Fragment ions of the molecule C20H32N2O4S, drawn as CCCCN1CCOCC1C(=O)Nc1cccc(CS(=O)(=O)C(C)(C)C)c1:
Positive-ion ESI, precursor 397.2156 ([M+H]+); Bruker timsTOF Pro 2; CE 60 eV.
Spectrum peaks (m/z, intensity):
70.066 (5), 86.060 (24), 100.076 (29), 112.113 (6), 142.124 (100)
CCS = 190.6
